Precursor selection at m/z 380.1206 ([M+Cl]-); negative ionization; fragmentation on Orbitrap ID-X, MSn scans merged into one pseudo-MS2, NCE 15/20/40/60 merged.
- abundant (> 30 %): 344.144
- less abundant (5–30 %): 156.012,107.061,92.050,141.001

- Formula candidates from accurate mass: C18H23N3O2S (+0.3 ppm), C16H17F2N7 (-0.4 ppm), C13H26F2NO5P (-1.4 ppm), C26H19N (-1.6 ppm), C13H18F3N7O (-3.7 ppm); 30 CHNOPSFCl formulas within 5 ppm
- Identify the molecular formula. C18H23N3O2S
- For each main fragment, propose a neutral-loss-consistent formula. 344.144 C18H22N3O2S-; 141.001 C6H5O2S-
- Losses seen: ClH (hydrogen chloride) to 344.144
- Proposed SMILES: Cc1cc(N2CCC(CNS(=O)(=O)c3ccccc3)CC2)ccn1
